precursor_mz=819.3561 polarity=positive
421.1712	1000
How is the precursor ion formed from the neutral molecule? [2M+Na]+. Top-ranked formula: C20H25F3N2O3. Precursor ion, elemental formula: C40H50F6N4NaO6+. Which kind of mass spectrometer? Bruker timsTOF Pro 2. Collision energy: 40 eV. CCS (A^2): 268.8.
